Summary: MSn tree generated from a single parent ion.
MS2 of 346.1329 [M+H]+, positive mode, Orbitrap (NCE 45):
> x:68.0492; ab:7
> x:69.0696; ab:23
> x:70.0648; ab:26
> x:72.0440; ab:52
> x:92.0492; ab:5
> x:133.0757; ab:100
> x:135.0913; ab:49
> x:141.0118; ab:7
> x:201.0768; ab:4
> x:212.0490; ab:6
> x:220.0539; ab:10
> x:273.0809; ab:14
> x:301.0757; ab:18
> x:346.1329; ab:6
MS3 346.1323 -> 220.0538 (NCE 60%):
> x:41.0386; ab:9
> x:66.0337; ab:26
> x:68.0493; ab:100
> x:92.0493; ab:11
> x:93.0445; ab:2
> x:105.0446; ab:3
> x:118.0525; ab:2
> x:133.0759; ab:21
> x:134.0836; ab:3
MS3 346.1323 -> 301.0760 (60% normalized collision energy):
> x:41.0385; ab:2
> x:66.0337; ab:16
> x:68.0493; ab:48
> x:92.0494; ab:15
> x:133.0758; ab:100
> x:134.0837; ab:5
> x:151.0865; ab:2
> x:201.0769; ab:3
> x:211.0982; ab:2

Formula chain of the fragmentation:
C16H20N5O2S+ -(C2H7N)-> C14H13N4O2S+
{"formula": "C16H19N5O2S", "smiles": "Cc1cc(C(=O)Nc2nc(C)c(C(=O)N(C)C)s2)nc(C2CC2)n1"}
